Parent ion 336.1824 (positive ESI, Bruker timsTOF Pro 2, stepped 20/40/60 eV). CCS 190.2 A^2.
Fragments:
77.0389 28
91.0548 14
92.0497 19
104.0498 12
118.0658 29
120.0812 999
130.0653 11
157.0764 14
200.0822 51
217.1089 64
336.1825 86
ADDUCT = [M+H]+
FORMULA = C19H21N5O
SMILES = Cc1cnccc1CCNC(=O)Nc1cnn(-c2ccccc2)c1C
